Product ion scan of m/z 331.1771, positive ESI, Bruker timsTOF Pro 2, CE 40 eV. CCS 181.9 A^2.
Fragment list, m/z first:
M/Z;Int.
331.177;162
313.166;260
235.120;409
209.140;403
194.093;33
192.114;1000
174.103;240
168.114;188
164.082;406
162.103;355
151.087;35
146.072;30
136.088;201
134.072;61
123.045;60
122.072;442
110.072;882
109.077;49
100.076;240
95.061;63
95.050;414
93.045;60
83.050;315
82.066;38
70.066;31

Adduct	[M+H]+
Neutral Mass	330.1692
Precursor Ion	C17H23N4O3+
Formula	C17H22N4O3
Smiles	Cc1nccc(NC2COCCC2NC(=O)Cc2occc2C)n1
Name	2-(3-methylfuran-2-yl)-N-[(3S,4S)-3-[(2-methylpyrimidin-4-yl)amino]oxan-4-yl]acetamide
